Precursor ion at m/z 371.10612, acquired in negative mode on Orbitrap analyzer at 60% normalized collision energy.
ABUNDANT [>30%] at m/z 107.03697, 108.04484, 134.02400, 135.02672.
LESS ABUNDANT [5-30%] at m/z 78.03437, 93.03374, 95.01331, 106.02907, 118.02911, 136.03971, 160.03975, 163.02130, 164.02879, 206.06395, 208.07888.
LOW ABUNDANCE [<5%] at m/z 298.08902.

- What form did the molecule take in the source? [M-H]-
- Formulas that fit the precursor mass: C14H20F4N2O3S (+0.9 ppm), C19H20N2O4S (-2.6 ppm), C11H22ClFN6O3S (-3.4 ppm), C11H19ClF6N4O (-4.7 ppm); 64 CHNOPSFCl formulas within 5 ppm
- Neutral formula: C19H20N2O4S
- What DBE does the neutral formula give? 11
- Candidate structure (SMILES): CN(C)C(=O)c1cc2c(s1)CCC(C(=O)Nc1ccc3c(c1)OCO3)C2
- Name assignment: N5-(2H-1,3-BENZODIOXOL-5-YL)-N2,N2-DIMETHYL-4,5,6,7-TETRAHYDRO-1-BENZOTHIOPHENE-2,5-DICARBOXAMIDE
